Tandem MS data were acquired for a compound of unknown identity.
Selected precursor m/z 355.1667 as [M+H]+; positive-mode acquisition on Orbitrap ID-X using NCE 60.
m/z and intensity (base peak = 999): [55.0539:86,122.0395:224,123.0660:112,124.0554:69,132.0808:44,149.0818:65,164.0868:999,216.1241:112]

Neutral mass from [M+H]+: 355.1667 - 1.0073 = 354.1594 Da.
formula_candidates=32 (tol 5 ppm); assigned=C18H19FN6O; error=-2.9 ppm; rdbe=12
Can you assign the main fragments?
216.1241 C11H14N5+, loss of C7H6FNO
164.0868 C10H11FN+, loss of C8H9N5O
149.0818 C7H9N4+, loss of C11H11FN2O
132.0808 C9H10N+, loss of C9H10FN5O
124.0554 C7H7FN+, loss of C11H13N5O
122.0395 C7H5FN+, loss of C11H15N5O
55.0539 C4H7+, loss of C14H13FN6O
Each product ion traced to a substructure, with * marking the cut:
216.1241 *CCCC(*)Nc1cc(CC)nc2ncnn12
149.0818 *c1cc(CC)nc2ncnn12
124.0554 *CN(*)c1ccccc1F
122.0395 *CN(*)c1ccccc1F
Final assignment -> 3-({5-ethyl-[1,2,4]triazolo[1,5-a]pyrimidin-7-yl}amino)-1-(2-fluorophenyl)piperidin-2-one, C18H19FN6O, CCc1cc(NC2CCCN(c3ccccc3F)C2=O)n2ncnc2n1
